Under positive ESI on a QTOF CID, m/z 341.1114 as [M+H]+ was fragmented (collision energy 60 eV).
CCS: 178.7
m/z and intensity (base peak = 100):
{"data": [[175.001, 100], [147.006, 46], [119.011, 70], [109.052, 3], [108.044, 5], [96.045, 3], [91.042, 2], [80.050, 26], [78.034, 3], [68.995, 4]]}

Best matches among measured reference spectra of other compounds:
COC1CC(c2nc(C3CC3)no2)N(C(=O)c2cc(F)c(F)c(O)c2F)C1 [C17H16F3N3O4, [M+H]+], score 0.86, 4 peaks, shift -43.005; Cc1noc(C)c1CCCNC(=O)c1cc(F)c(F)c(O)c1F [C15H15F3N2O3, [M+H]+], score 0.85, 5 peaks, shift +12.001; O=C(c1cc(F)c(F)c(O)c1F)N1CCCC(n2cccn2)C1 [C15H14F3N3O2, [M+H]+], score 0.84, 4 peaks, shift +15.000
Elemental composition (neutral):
C16H15F3N2O3
Structure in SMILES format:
c1c(F)c(F)c(O)c(F)c1C(=O)NCc1ccnc(OCCC)c1
